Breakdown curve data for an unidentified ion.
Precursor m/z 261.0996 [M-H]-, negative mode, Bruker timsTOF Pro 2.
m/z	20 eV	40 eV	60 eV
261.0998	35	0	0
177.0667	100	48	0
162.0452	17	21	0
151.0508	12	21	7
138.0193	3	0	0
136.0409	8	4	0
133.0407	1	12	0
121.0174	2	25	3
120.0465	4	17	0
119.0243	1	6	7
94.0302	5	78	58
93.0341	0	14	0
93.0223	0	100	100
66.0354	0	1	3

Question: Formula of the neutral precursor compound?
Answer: C12H14N4O3
Question: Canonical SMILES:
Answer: Cc1noc(C(C)N(C)C(=O)c2ccc(O)cn2)n1
